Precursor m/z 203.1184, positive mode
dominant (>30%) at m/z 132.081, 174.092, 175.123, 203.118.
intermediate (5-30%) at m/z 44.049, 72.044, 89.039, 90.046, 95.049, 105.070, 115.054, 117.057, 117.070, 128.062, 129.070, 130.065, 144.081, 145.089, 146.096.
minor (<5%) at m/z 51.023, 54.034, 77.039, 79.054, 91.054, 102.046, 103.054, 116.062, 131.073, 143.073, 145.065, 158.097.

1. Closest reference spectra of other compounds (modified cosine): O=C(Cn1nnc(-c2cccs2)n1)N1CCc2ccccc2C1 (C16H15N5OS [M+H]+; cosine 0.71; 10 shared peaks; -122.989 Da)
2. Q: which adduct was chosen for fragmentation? [M+H]+
3. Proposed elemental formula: C12H14N2O
4. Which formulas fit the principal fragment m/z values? 175.123 C11H15N2+, 174.092 C11H12NO+, 144.081 C10H10N+, 132.081 C9H10N+, 130.065 C9H8N+, 129.070 C10H9+, 117.057 C8H7N+, 105.070 C8H9+
5. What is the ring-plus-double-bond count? 7
6. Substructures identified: lactam, secondary amine, benzene ring, piperazine
7. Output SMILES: O=C1CNCC2c3ccccc3CCN12
8. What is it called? L-Praziquanamine
9. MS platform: Orbitrap ID-X, MSn scans merged into one pseudo-MS2
10. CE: merged NCE 20/30/40/60
